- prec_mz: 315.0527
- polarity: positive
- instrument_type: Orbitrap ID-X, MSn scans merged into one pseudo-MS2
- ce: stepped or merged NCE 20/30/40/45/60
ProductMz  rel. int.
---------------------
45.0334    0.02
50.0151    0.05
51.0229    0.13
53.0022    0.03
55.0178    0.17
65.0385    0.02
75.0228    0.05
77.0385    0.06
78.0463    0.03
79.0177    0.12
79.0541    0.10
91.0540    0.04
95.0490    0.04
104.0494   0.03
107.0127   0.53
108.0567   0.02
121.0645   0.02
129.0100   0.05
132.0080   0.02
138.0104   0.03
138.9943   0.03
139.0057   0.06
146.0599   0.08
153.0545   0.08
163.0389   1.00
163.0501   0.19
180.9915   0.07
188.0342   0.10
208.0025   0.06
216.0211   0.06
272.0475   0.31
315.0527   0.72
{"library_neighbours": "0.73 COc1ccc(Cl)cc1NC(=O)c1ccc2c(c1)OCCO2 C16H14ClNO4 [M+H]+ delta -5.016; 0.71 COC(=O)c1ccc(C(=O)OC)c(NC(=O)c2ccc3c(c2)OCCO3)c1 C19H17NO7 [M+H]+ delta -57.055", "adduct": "[M+H]+", "formula": "C16H11ClN2O3", "diagnostic_ions": "77.0385 = phenyl", "rdbe": "12", "groups": "benzene ring; aryl chloride", "smiles": "Clc1cccc(-c2nnc(-c3ccc4c(c3)OCCO4)o2)c1"}
